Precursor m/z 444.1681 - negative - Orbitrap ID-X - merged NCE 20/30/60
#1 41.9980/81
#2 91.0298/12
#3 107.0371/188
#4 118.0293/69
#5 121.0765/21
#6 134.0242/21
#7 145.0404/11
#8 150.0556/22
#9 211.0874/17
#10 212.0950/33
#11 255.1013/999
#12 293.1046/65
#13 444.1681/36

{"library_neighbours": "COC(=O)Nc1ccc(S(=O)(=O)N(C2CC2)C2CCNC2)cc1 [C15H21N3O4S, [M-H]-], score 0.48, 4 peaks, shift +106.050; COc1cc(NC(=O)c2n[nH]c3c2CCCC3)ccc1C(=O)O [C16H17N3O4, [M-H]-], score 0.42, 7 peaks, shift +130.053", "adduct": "[M-H]-", "formula": "C24H23N5O4", "precursor_ion": "C24H22N5O4-", "fragments": "118.0293 C7H4NO-; 41.9980 CNO-", "diagnostic_ions": "41.9980 = cyanate", "groups": "amide; methoxy; benzene ring; pyrazole", "smiles": "COc1ccc(-c2nnc(COc3ccc(NC(=O)c4n[nH]c5c4CCCC5)cc3)o2)cc1"}
